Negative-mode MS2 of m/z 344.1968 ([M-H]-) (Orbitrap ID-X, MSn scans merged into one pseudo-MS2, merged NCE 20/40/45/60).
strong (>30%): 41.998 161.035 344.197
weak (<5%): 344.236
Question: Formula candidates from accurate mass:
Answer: C14H27F4N3O2 (+0.4 ppm), C15H31F3NO2P (-1.1 ppm), C12H24FN9O2 (+1.1 ppm), C19H27N3O3 (-3.4 ppm), C15H23N9O (+4.4 ppm); 15 CHNOPSFCl formulas within 5 ppm
Question: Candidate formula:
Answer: C19H27N3O3
Question: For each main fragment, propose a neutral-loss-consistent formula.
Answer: 161.035 C8H5N2O2-; 41.998 CNO-
Question: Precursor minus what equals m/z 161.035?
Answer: C11H21NO
Question: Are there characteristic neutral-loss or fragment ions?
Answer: 41.998 = cyanate
Question: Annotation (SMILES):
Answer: CCCCC(CC)CNC(=O)CCn1c(=O)[nH]c2ccccc2c1=O
